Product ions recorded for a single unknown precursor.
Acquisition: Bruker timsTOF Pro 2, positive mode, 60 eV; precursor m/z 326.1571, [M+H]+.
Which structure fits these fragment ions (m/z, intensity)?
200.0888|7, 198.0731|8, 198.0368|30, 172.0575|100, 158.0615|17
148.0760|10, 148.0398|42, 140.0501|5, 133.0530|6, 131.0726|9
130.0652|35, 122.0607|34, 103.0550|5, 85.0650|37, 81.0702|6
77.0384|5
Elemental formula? C17H21F2NO3. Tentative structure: O=C(CC1CCCCO1)N1CCCc2cc(OC(F)F)ccc21.
